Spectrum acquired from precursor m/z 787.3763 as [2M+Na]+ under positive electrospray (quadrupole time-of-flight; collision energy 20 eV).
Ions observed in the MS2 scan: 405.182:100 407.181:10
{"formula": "C19H30N2O4S", "fragments": "405.182 C19H30N2NaO4S+"}
